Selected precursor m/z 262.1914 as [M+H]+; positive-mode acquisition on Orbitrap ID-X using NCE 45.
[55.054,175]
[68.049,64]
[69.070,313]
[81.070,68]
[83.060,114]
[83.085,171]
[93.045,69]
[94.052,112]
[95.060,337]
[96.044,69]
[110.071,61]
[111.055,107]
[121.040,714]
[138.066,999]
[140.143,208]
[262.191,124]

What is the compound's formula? C15H23N3O. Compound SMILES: CCC(NC(=O)Cc1cncnc1)C1CCCCC1.
